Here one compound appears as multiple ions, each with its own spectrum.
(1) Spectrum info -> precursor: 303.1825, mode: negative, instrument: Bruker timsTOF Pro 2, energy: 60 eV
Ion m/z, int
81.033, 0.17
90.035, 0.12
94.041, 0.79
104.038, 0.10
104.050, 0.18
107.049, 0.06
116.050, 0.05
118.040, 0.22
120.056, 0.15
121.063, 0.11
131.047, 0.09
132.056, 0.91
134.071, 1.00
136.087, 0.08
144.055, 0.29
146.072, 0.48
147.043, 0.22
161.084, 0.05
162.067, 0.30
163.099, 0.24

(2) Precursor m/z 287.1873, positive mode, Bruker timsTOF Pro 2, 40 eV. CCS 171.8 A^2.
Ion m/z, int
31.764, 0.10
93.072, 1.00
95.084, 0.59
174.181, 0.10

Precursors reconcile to 304.1898 from 303.1825 as [M-H]-; 304.1906 from 287.1873 as [M+H-H2O]+.
Molecular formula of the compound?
C16H24N4O2
Determine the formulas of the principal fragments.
from the [M+H-H2O]+ precursor, 95.084 C7H11+; 93.072 C7H9+
Title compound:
2-cyclopentylidene-N-{[(1S,2S,4R)-2-hydroxy-4-(4H-1,2,4-triazol-3-yl)cyclopentyl]methyl}propanamide
Translate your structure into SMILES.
C1(CNC(=O)C(C)=C2CCCC2)CC(c2nnc[nH]2)CC1O
